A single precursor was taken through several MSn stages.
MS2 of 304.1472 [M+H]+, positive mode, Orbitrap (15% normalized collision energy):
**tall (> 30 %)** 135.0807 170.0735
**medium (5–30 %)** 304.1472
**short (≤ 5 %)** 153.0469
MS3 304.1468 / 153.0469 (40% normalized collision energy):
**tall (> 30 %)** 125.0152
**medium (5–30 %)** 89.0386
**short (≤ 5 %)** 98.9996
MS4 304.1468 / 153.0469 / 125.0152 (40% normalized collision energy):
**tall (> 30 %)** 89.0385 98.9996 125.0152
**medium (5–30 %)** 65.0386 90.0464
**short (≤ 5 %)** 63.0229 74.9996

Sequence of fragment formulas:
C18H23ClNO+, minus C9H13NO gives C9H10Cl+, minus C2H4 gives C7H6Cl+
Formula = C18H22ClNO
Class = Benzenoids > Benzene and substituted derivatives > Phenylpropylamines
Smiles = COc1cccc(C(C)NCCCc2ccccc2Cl)c1
Name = Tecalcet
